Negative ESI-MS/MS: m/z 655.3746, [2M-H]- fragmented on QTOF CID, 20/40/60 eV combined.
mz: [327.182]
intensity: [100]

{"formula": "C18H24N4O2", "fragments": "327.182 C18H23N4O2-"}
